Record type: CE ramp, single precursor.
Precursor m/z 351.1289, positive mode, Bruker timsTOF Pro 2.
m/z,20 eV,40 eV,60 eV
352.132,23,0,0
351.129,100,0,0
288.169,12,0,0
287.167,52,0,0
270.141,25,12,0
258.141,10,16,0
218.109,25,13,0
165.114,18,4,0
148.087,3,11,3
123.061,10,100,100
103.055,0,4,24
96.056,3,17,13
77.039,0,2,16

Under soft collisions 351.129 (C16H20FN4O2S+) leads; under hard collisions 123.061 (C8H8F+) leads.
Adduct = [M+H]+
Formula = C16H19FN4O2S
Smiles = c1cc(CS(=O)(=O)Nc2ccc(C3CCCN3)nn2)c(F)cc1C
